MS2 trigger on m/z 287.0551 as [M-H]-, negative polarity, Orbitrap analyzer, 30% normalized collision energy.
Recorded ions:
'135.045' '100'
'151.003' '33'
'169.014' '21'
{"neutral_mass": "288.0634", "formula": "C15H12O6", "rdbe": "10", "np_class": "Shikimates and Phenylpropanoids; Flavonoids", "name": "Okanin", "smiles": "c1(C(=O)C=Cc2ccc(O)c(O)c2)ccc(O)c(O)c1O", "reported_from": "Cacia confusa, Acacia confusa, among others"}
